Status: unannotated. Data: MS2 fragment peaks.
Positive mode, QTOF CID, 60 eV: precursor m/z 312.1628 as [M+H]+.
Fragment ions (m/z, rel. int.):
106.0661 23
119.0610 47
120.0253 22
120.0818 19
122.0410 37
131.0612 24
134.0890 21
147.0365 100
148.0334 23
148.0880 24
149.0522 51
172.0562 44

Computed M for [M+H]+: 312.1628 - 1.0073 = 311.1555
With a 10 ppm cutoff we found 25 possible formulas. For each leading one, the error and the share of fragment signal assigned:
C14H19F2N5O -0.8 ppm, 85%
C17H18FN5 +2.9 ppm, 90%
C14H22FN5S -7.9 ppm, 90%
Rather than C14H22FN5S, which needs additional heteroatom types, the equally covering C17H18FN5 is selected (+2.9 ppm, RDBE 11).
Interpretation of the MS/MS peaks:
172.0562 C11H7FN+, loss of C6H12N4
149.0522 C8H6FN2+, loss of C9H13N3
147.0365 C8H4FN2+, loss of C9H15N3
122.0410 C7H5FN+, loss of C10H14N4
119.0610 C7H7N2+, loss of C10H12FN3
Pieces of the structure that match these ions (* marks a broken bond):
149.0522 *CN(*)c1ccc(F)cc1C#N
147.0365 *CN(*)c1ccc(F)cc1C#N
122.0410 *c1ccc(F)cc1C#N
Verdict: CN(C)c1ccc(C2CCCN2c2ccc(F)cc2C#N)nn1 (formula C17H18FN5).
